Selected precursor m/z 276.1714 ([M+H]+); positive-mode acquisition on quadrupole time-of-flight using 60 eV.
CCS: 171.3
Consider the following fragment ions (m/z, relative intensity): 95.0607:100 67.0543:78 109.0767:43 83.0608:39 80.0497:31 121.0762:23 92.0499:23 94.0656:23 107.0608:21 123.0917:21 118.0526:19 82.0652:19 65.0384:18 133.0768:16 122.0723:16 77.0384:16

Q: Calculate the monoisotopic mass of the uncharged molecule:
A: 275.1634
Q: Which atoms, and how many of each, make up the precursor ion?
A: C15H22N3O2+
Q: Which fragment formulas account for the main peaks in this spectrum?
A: 121.0762 C7H9N2+; 109.0767 C6H9N2+; 95.0607 C5H7N2+; 94.0656 C6H8N+; 92.0499 C6H6N+; 83.0608 C4H7N2+; 80.0497 C5H6N+; 67.0543 C5H7+
Q: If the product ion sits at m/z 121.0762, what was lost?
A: C8H13NO2
Q: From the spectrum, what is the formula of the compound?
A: C15H21N3O2
Q: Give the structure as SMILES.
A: Cn1cc(C2OCCC2NC(=O)CC2C=CCC2)cn1
